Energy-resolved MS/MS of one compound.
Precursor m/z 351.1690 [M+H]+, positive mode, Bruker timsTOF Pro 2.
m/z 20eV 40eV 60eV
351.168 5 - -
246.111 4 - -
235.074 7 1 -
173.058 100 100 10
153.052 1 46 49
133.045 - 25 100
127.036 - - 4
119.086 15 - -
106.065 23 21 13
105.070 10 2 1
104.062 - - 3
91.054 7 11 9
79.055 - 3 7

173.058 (C9H8F3+) is most intense at low collision energy but is overtaken by 133.045 (C9H6F+) at high collision energy.
{"formula": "C19H21F3N2O", "smiles": "CC(NC(=O)C(C)C(N)c1ccccc1)c1cccc(C(F)(F)F)c1"}
